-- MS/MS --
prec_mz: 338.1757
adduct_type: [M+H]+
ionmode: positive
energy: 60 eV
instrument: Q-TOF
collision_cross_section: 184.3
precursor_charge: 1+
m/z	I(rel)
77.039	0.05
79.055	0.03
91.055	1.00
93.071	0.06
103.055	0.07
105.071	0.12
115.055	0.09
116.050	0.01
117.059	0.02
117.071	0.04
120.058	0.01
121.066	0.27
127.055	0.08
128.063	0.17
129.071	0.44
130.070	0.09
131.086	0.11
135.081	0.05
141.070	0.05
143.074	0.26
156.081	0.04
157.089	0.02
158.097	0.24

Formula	C21H23NO3
Smiles	COc1ccccc1CCC(=O)N1CCC2(C1)OCc1ccccc12
